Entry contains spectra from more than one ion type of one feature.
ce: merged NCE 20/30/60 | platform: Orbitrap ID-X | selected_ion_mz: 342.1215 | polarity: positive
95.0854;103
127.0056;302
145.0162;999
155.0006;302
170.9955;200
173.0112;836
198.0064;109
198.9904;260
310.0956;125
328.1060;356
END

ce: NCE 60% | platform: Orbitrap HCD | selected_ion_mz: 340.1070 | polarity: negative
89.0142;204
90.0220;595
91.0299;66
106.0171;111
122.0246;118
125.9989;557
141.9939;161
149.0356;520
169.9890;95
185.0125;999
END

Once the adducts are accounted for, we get 341.1142 from 342.1215 as [M+H]+; 341.1143 from 340.1070 as [M-H]-.
Question: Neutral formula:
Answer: C15H20ClN3O4
Question: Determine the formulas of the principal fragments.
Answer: from the [M+H]+ precursor, 328.1060 C14H19ClN3O4+; 173.0112 C6H6ClN2O2+; 155.0006 C6H4ClN2O+; 145.0162 C5H6ClN2O+; 127.0056 C5H4ClN2+
Question: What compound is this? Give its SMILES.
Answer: COC(=O)c1ncc(NC(=O)NCC2CCCC(C)O2)cc1Cl
